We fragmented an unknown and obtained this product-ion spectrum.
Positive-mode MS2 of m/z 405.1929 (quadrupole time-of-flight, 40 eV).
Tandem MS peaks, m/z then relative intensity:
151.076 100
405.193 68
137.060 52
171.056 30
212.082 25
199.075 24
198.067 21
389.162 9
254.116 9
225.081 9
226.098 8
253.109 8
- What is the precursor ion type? [M+H]+
- Formula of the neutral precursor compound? C23H24N4O3
- Any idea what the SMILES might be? COc1ccc(CN2CCN(c3ncnc4c3oc3ccccc34)CC2)cc1OC
